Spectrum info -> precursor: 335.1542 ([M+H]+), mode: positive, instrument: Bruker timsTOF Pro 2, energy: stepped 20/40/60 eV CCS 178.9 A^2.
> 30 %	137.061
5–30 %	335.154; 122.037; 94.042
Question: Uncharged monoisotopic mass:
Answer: 334.1463
Question: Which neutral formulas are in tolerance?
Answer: C13H23FN4O3S (-1.7 ppm), C16H22N4O2S (+1.7 ppm), C13H26N4O2S2 (-8.4 ppm); 55 CHNOPSFCl formulas within 10 ppm
Question: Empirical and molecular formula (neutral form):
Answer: C16H22N4O2S
Question: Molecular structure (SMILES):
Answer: COc1ccc(CNC2CCN(c3nnc(C)s3)CC2)cc1O
